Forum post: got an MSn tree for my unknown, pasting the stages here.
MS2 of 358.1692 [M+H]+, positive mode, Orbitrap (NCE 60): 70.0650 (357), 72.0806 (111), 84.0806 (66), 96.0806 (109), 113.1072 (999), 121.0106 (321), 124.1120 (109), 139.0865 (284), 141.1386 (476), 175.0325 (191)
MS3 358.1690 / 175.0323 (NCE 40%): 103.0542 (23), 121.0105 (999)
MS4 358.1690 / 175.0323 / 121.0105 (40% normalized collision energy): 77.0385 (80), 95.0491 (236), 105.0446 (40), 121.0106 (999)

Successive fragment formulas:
C18H24N5OS+, minus C9H17N3O gives C9H7N2S+, minus C2H2N2 gives C7H5S+
Formula	C18H23N5OS
Smiles	O=C(NCc1nnc(-c2ccccc2)s1)N1CCC(N2CCCC2)C1
